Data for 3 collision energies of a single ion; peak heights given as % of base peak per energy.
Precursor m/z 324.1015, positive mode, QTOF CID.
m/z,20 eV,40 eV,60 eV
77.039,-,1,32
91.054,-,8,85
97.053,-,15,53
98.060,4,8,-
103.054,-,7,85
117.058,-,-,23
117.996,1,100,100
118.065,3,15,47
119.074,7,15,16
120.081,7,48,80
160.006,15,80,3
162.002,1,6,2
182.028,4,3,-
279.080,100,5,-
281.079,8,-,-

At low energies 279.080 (C13H15N2O3S+) dominates the spectrum; 117.996 (C3H4NO2S+) does so at high energies.
1. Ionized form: [M+H]+
2. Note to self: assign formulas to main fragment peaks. 279.080 C13H15N2O3S+; 160.006 C5H6NO3S+; 120.081 C8H10N+; 119.074 C8H9N+; 118.065 C8H8N+; 117.996 C3H4NO2S+; 117.058 C8H7N+; 103.054 C8H7+
3. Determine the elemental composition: C14H17N3O4S
4. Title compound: 2-(3,5-dimethyl-1,2-oxazole-4-sulfonamido)-3-phenylpropanamide
5. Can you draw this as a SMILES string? Cc1onc(C)c1S(=O)(=O)NC(Cc1ccccc1)C(N)=O
